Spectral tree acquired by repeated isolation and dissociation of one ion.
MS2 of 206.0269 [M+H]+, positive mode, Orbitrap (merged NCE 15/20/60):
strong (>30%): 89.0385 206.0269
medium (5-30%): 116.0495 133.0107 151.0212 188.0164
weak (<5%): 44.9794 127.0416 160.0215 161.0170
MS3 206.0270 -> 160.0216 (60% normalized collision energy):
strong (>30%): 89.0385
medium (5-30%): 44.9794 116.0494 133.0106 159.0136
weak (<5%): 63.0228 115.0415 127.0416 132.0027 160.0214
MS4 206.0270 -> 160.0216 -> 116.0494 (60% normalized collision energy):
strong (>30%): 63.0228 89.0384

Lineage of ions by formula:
C10H8NO2S+ -(CH2O2)-> C9H6NS+ -(CS)-> C8H6N+
Formula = C10H7NO2S
Smiles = O=C(O)c1ncsc1-c1ccccc1
